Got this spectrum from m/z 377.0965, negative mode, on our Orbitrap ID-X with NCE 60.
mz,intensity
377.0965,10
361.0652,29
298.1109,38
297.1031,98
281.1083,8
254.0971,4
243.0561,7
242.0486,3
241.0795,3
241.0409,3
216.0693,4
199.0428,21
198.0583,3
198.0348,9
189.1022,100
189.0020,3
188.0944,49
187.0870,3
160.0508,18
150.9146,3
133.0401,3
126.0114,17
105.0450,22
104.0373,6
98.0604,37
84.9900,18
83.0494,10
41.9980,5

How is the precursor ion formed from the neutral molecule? [M-H]-. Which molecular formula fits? C18H19FN2O4S. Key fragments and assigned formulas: 361.0652 C17H14FN2O4S-; 189.1022 C11H13N2O-; 98.0604 C5H8NO-. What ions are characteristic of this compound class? 41.9980 = cyanate. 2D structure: COc1ccc(F)cc1S(=O)(=O)Nc1ccc(N2CCCCC2=O)cc1.
